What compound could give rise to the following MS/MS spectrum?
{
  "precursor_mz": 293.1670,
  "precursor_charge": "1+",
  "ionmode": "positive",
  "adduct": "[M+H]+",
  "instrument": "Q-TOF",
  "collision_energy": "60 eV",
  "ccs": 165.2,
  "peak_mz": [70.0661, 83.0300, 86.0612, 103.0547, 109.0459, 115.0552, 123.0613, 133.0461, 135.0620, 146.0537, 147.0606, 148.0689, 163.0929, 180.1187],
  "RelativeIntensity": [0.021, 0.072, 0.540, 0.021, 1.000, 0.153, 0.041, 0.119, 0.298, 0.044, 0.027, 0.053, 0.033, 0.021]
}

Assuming [M+H]+, what neutral mass results? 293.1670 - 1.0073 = 292.1597 Da.
Formula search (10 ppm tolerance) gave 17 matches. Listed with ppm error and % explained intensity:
C16H21FN2O2 +3.5 ppm, 100%
C9H18F2N8O +8.8 ppm, 76%
C11H19F3N6 -8.9 ppm, 52%
Taking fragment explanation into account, C16H21FN2O2 ranks highest (+3.5 ppm; RDBE 7).
Candidate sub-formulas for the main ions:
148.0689 C10H9F+, loss of C6H13N2O2
135.0620 C9H8F+, loss of C7H14N2O2
133.0461 C9H6F+, loss of C7H16N2O2
109.0459 C7H6F+, loss of C9H16N2O2; fluorobenzyl
86.0612 C4H8NO+, loss of C12H14FNO
Suggested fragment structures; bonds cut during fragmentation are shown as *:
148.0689 *CCC(*)Cc1cccc(F)c1
135.0620 *CC(*)Cc1cccc(F)c1
133.0461 *CC(*)Cc1cccc(F)c1
109.0459 *Cc1cccc(F)c1
Record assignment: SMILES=O=C(C1CNCCO1)N1CCCC1Cc1cccc(F)c1; formula=C16H21FN2O2
